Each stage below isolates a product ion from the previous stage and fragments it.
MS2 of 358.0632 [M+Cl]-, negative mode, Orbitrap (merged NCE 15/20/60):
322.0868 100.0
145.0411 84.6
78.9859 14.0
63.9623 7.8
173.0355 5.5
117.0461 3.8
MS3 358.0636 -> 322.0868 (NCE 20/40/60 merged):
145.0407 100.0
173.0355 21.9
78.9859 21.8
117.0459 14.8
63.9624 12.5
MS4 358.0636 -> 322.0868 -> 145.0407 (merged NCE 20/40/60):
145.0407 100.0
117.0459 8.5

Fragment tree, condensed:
C14H17ClN3O4S- -(ClH)-> C14H16N3O4S- -(C6H11NO3S)-> C8H5N2O-
{"formula": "C14H17N3O4S", "smiles": "CS(=O)(=O)C1CCN(C(=O)Cn2c(=O)[nH]c3ccccc32)C1"}
